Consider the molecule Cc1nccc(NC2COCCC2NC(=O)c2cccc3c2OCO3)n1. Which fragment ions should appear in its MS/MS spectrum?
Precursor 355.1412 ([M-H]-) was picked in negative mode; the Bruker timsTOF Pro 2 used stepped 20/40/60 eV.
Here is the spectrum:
5 to 30%: m/z 108.0570
over 30%: m/z 91.0192, 233.1054, 355.1417
CCS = 187.7
